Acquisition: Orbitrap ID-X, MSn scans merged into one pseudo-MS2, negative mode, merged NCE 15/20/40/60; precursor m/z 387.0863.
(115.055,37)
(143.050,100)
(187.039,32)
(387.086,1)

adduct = [M-H]-
candidate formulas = C13H22F2N2O5S2 (-0.6 ppm), C18H17ClN4O4 (-0.7 ppm), C12H22Cl2F4N2O3 (-2.0 ppm), C23H16O6 (-2.9 ppm); 89 CHNOPSFCl formulas within 5 ppm
formula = C23H16O6
groups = carboxylic acid; phenol; benzene ring
smiles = O=C(O)c1cc2ccccc2c(Cc2c(O)c(C(=O)O)cc3ccccc23)c1O
name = Pamoic acid
